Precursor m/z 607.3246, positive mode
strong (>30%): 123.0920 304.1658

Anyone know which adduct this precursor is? [2M+H]+
Exact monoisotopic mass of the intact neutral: 303.1583
Which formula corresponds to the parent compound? C16H21N3O3
What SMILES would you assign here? Cc1n[nH]c(C)c1CCOC(=O)c1noc2c1CCCCC2
What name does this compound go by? 2-(3,5-dimethyl-1H-pyrazol-4-yl)ethyl 4H,5H,6H,7H,8H-cyclohepta[d][1,2]oxazole-3-carboxylate
Instrument: Bruker timsTOF Pro 2
CE: 40 eV
Collision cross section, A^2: 241.2
